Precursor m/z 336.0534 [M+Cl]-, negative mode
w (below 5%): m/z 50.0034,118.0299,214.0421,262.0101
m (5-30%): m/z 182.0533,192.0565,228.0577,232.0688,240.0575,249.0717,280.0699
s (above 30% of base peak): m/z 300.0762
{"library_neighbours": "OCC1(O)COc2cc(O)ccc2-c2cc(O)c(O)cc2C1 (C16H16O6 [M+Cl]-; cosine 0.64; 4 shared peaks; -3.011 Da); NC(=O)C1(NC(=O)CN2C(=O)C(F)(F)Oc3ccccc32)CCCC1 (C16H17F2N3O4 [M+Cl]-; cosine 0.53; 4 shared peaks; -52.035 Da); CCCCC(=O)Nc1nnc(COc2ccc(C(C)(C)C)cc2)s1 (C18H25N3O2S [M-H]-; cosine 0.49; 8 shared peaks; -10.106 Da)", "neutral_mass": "301.0838", "formula": "C13H11F4N3O", "fragments": "300.0762 C13H10F4N3O-, 280.0699 C13H9F3N3O-, 249.0717 C12H9F2N3O-, 232.0688 C12H8F2N3-, 192.0565 C12H6N3-", "neutral_losses": "ClH (hydrogen chloride) to 300.0762", "smiles": "Cc1nc(Nc2ccc(OC(F)F)cc2)cc(C(F)F)n1", "instrument": "Orbitrap ID-X, MSn scans merged into one pseudo-MS2", "collision_energy": "stepped or merged NCE 15/20/40/60"}
